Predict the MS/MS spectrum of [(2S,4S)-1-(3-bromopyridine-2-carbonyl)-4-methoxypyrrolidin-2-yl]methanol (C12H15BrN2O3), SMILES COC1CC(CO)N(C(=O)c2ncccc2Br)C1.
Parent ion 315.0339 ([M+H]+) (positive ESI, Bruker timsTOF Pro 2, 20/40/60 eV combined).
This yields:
major, 30-100%:
114.0919 [C6H12NO+],155.9446 [C5H3BrN+],297.0238 [C12H14BrN2O2+]
moderate, 5-30%:
82.0654 [C5H8N+],183.9395 [C6H3BrNO+]
minor, 0-5%:
76.0178 [C5H2N+],80.0502 [C5H6N+],169.9584
